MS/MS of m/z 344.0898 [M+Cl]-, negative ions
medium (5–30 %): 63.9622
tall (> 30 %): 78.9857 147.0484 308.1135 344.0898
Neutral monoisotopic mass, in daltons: 309.1210. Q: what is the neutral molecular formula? C13H21F2NO3S. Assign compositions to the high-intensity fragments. 308.1135 C13H20F2NO3S-, 147.0484 C6H11O2S-, 78.9857 CH3O2S-, 63.9622 O2S-. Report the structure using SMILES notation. O=C(CS(=O)(=O)C1CCCC1)NC1CCC(F)(F)CC1. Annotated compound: 2-(cyclopentanesulfonyl)-N-(4,4-difluorocyclohexyl)acetamide. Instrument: Orbitrap ID-X, MSn scans merged into one pseudo-MS2. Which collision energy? merged NCE 15/20/40/60.
